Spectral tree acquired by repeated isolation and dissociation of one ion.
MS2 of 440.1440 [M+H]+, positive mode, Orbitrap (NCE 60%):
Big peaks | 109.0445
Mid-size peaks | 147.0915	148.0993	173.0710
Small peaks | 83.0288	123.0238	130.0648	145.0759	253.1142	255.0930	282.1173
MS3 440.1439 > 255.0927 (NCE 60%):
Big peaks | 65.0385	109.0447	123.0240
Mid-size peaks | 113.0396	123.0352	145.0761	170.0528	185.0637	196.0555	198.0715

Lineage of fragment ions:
C23H23FN3O3S+ -(C8H11NO2S)-> C15H12FN2O+
Q: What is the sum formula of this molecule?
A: C23H22FN3O3S
Q: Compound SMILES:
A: O=C(NCc1ccc(F)cc1)Nc1ccc2c(c1)N(S(=O)(=O)c1ccccc1)CCC2
